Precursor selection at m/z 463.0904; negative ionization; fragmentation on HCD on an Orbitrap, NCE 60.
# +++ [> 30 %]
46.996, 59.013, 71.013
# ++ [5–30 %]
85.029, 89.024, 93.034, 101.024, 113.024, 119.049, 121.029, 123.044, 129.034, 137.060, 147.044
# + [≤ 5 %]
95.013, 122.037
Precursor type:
[M-H]-
Possible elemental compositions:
C15H21F5N4O3S2 (+0.3 ppm), C15H21F4N2O8P (+1.1 ppm), C19H26Cl2F4O2S (+2.2 ppm), C18H24O12S (-2.5 ppm), C13H18F5N6O5P (-4.2 ppm); 200 CHNOPSFCl formulas within 5 ppm
Top-ranked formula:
C18H24O12S
Which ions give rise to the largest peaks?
147.044 C9H7O2-; 121.029 C7H5O2-; 119.049 C8H7O-; 101.024 C4H5O3-; 89.024 C3H5O3-; 71.013 C3H3O2-; 59.013 C2H3O2-; 46.996 CH3S-
Key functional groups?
carboxylic acid, alcohol, thioether, glycoside
What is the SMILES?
CSC(=O)OCC1=CC(O)C2C(C(=O)O)=COC(OC3OC(CO)C(O)C(O)C3O)C12
Compound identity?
paederosidic acid
Genus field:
Paederia
